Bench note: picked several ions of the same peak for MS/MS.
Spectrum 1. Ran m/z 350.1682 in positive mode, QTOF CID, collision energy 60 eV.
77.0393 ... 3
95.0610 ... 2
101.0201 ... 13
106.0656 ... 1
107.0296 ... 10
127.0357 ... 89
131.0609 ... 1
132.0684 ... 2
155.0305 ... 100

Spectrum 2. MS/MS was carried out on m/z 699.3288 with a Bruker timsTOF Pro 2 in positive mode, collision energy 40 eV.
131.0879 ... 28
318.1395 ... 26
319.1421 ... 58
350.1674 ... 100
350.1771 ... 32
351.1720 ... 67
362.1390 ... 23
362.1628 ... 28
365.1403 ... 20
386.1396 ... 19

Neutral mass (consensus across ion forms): 349.1609 from 350.1682 as [M+H]+, 349.1608 from 699.3288 as [2M+H]+
Formula	C18H21F2N3O2
Fragments	from the [2M+H]+ precursor, 350.1674 C18H22F2N3O2+
Name	4-[(3R,4S)-1-(2,4-difluoro-5-methylbenzoyl)-4-(methoxymethyl)pyrrolidin-3-yl]-1-methyl-1H-pyrazole
Smiles	O=C(c1cc(C)c(F)cc1F)N1CC(COC)C(c2cnn(C)c2)C1
